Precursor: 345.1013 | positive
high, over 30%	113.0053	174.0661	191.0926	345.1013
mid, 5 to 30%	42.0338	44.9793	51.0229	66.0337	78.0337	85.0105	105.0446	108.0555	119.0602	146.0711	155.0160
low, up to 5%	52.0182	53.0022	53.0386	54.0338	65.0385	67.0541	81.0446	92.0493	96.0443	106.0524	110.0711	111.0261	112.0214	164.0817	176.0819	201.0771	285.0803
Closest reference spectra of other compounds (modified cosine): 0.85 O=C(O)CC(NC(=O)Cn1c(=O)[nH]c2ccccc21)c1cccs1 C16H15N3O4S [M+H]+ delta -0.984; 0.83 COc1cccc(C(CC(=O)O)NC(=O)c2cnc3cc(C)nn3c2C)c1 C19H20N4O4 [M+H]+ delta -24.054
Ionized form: [M+H]+
Exact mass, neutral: 344.0943
What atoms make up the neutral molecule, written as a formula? C16H16N4O3S
Ion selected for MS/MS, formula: C16H17N4O3S+
Structure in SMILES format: Cc1cc2ncc(C(=O)NC(CC(=O)O)c3cccs3)c(C)n2n1
MS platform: Orbitrap ID-X, MSn scans merged into one pseudo-MS2
CE: stepped or merged NCE 20/30/40/60
